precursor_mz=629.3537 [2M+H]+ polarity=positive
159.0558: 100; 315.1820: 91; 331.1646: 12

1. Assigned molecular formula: C17H22N4O2
2. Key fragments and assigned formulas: 315.1820 C17H23N4O2+, 159.0558 C9H7N2O+
3. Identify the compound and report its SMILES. Cc1c(C(=O)NC2CCN(C(=O)C(C)C)C2)ccc2[nH]ncc12
4. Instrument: Bruker timsTOF Pro 2
5. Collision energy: 20/40/60 eV combined
6. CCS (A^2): 245.1
